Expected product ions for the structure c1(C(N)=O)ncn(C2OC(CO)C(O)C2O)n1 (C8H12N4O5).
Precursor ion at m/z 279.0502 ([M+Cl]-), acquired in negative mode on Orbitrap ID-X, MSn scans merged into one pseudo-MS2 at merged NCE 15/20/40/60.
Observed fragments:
peaks <- data.frame(Mz = c(41.014, 41.998, 68.025, 111.031, 243.072, 279.049),
  rel = c(16, 36, 38, 94, 7, 100),
  assignment = c(NA, "CNO-", "C2H2N3-", "C3H3N4O-", NA, NA))
